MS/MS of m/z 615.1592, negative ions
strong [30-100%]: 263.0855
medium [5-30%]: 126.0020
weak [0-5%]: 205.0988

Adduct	[2M-H]-
Formula	C14H16N2O4S
Fragments	126.0020 C5H4NOS-
Smiles	CC1CC1N1CC(NC(=O)c2ccc(C(=O)O)s2)CC1=O
Name	5-{[1-(2-methylcyclopropyl)-5-oxopyrrolidin-3-yl]carbamoyl}thiophene-2-carboxylic acid
Instrument	Bruker timsTOF Pro 2
Collision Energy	60 eV
Ccs	244.1
